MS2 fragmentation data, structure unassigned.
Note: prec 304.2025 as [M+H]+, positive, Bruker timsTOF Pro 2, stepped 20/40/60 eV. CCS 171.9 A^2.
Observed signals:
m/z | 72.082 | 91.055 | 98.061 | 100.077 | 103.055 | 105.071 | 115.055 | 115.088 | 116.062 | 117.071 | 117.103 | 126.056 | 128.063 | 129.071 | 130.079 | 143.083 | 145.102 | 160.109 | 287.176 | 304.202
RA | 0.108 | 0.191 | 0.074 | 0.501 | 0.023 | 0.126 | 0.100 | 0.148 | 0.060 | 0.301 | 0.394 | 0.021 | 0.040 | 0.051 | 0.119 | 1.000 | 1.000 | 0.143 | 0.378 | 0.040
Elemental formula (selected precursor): C17H26N3O2+. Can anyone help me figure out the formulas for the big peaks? 287.176 C17H23N2O2+, 145.102 C11H13+, 143.083 C6H11N2O2+, 117.103 C5H13N2O+, 117.071 C9H9+, 115.088 C5H11N2O+, 100.077 C5H10NO+, 91.055 C7H7+. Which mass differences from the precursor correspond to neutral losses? H3N (ammonia) to 287.176. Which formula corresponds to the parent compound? C17H25N3O2. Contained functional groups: amide, urea, benzene ring. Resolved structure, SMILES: CC(C)(CNC(=O)NC1CCCCc2ccccc21)C(N)=O.
